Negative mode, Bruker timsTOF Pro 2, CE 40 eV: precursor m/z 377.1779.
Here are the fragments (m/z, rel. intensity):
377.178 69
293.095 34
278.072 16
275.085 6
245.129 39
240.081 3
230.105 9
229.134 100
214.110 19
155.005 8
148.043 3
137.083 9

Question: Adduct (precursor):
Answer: [M-H]-
Question: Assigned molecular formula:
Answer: C17H26N6O2S
Question: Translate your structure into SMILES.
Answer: CC(C)c1nnc(CNc2ccc(S(=O)(=O)N3CCCCC3)cn2)n1C
